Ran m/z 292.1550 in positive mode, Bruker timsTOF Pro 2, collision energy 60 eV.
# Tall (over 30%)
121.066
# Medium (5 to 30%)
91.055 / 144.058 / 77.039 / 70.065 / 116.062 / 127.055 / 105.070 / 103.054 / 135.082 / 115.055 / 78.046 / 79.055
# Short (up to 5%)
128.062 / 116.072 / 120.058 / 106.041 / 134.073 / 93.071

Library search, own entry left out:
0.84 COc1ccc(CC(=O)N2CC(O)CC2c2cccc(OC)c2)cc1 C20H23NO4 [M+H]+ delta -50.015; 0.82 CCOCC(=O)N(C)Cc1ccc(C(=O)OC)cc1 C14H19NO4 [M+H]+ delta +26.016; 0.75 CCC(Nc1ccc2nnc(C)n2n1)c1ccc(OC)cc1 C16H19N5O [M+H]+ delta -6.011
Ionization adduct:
[M+H]+
Calculate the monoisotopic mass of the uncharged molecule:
291.1471
Molecular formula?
C16H21NO4
What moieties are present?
carboxylic acid, amide, methoxy, benzene ring, pyrrolidine
Propose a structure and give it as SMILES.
COc1ccc(CCCC(=O)N2CCCC2C(=O)O)cc1
Assigned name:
(2R)-1-[4-(4-methoxyphenyl)butanoyl]pyrrolidine-2-carboxylic acid
